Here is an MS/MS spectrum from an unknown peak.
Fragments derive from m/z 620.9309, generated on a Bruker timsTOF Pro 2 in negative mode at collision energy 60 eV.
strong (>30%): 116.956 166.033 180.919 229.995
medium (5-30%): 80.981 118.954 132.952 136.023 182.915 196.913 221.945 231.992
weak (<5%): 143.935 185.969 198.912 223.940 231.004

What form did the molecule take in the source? [2M-H]-. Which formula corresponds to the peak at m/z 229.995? C8H8NO3S2-. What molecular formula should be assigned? C9H10ClNO5S2. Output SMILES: s1c(Cl)ccc1S(=O)(=O)N1CCOCC1C(=O)O.
